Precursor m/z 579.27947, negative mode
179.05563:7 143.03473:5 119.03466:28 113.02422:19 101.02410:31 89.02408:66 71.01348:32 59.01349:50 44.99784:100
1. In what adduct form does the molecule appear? [M+HCOO]-
2. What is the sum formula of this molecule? C29H42O9
3. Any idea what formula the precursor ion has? C30H43O11-
4. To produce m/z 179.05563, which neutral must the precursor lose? C24H32O5
5. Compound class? Steroids and steroid derivatives / Steroidal glycosides
6. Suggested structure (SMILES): CC12CCC(OC3OC(CO)C(O)C(O)C3O)CC1=CCC1C2CCC2(C)C(C3=CC(=O)OC3)CCC12O
7. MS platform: Orbitrap ID-X
8. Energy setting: NCE 30%
